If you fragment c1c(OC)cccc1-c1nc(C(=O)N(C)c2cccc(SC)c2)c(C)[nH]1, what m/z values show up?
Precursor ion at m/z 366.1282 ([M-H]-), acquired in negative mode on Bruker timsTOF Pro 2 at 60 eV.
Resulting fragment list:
118.030	5%
123.999	6%
136.023	100% C7H6NS-
137.031	60% C7H7NS-
144.070	3% C9H8N2-
152.054	6% C8H10NS-
172.065	6% C10H8N2O-
247.088	2%
278.052	9%
Collision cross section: 186.0
